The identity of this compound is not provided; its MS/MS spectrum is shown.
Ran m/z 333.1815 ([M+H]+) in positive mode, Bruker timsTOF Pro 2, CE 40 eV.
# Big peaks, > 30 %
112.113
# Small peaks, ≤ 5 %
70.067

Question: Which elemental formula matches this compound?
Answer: C18H24N2O4
Question: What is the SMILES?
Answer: CC1CCN(CC(=O)N2CCOc3ccccc3C2C(=O)O)CC1
